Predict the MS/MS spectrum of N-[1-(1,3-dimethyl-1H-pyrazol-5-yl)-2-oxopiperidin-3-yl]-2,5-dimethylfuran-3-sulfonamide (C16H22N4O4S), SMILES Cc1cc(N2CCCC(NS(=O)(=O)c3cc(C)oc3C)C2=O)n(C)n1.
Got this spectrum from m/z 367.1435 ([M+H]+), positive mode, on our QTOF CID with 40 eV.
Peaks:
major [> 30 %]: 124.088 164.119 | moderate [5–30 %]: 367.145 207.125 179.130 113.072 159.012 208.132
